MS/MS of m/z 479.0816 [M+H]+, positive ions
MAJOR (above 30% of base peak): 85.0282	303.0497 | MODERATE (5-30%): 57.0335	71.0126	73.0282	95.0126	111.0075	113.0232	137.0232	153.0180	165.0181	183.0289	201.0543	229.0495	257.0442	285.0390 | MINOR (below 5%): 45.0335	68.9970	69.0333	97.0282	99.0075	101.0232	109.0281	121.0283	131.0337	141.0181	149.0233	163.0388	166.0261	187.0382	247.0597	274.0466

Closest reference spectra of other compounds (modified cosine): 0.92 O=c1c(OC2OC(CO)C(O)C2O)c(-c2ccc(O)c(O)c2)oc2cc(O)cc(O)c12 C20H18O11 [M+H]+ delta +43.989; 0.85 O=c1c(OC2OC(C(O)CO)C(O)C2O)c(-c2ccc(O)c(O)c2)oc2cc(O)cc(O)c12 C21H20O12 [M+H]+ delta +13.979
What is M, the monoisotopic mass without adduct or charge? 478.0747
Write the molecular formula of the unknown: C21H18O13
Key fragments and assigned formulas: 303.0497 C15H11O7+, 153.0180 C7H5O4+, 85.0282 C4H5O2+
Telltale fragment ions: 153.0180 = flavonoid A-ring RDA ion (1,3A+)
Compound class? Phenylpropanoids and polyketides > Flavonoids > Flavonoid glycosides
What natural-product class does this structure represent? Shikimates and Phenylpropanoids / Flavonoids
Name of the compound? quercetin 3-O-glucuronide
In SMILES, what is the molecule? OC(=O)C1OC(Oc2c(-c3ccc(O)c(O)c3)oc3cc(O)cc(O)c3c2=O)C(O)C(O)C1O
Instrument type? Orbitrap ID-X
Which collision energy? NCE 60%
